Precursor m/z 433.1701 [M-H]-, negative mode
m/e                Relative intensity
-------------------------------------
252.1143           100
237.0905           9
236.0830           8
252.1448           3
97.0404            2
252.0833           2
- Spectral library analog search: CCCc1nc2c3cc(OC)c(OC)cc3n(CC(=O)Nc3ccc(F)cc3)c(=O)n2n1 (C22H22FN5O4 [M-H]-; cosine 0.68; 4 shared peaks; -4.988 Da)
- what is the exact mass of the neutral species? 434.1776
- Formula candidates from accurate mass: C24H26N4O2S (-0.6 ppm), C24H32ClO3P (-0.9 ppm), C19H29F3N4S2 (-2.8 ppm); 95 CHNOPSFCl formulas within 5 ppm
- Best-fit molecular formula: C24H26N4O2S
- Structure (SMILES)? c1cn(CCC(=O)NCCc2cccs2)c(=O)c2cc(-c3ccc(C(C)C)cc3)nn12
- Instrument: Orbitrap ID-X
- Which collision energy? stepped or merged NCE 20/30/60
